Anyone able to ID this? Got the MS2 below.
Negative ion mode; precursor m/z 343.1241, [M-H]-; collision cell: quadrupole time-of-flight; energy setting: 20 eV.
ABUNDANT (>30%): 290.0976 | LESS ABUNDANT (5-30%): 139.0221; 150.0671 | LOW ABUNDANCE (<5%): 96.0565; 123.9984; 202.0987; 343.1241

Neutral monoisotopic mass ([M-H]-): 343.1241 + 1.0073 = 344.1314 Da
Q: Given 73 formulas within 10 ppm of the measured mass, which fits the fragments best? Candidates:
C10H20N10S2 0.0 ppm, 100%
C17H20N4O2S +2.0 ppm, 100%
C13H20N4O7 -5.3 ppm, 100%
Spectrum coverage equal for C17H20N4O2S and C10H20N10S2. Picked C17H20N4O2S, +2.0 ppm, RDBE 10.
Top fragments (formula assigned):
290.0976 C14H16N3O2S-, loss of C3H3N
150.0671 C7H8N3O-, loss of C10H11NOS
139.0221 C7H7OS-, loss of C10H12N4O
96.0565 C4H6N3-, loss of C13H13NO2S
Output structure COc1ccc(SC(C)C(=O)Nc2cc(C)nn2CCC#N)cc1, formula C17H20N4O2S.
